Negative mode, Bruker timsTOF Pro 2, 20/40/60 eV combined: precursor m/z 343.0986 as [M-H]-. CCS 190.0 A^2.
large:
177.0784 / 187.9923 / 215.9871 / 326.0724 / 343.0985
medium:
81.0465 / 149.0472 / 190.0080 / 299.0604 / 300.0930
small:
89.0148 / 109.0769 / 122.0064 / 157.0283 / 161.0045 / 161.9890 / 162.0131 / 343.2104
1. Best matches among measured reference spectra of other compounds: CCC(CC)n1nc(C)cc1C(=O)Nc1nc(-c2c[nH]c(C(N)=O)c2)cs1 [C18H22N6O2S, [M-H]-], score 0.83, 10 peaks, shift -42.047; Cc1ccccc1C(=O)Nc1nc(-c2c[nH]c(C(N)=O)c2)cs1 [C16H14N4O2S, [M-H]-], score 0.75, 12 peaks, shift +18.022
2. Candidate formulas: C15H16N6O2S (+1.0 ppm), C16H17N4O3P (+6.0 ppm), C19H20O4S (-6.8 ppm); 93 CHNOPSFCl formulas within 10 ppm
3. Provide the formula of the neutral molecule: C15H16N6O2S
4. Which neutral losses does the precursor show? H3N (ammonia) to 326.0724; CHNO (isocyanic acid) to 300.0930
5. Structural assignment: C(N)(=O)c1cc(-c2csc(NC(=O)c3cc(C)nn3CC)n2)c[nH]1
6. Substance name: N-[4-(5-carbamoyl-1H-pyrrol-3-yl)-1,3-thiazol-2-yl]-1-ethyl-3-methyl-1H-pyrazole-5-carboxamide
